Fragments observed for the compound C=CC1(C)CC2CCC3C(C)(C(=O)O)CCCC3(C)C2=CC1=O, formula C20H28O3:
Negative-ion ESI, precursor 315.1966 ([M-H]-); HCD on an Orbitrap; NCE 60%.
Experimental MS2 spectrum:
- 30-100%: 163.1127 [C11H15O-],175.1124 [C12H15O-],203.1431 [C14H19O-],243.1737 [C17H23O-],255.1744 [C18H23O-],269.1898 [C19H25O-],271.2054 [C19H27O-]
- 5-30%: 81.0342 [C5H5O-]
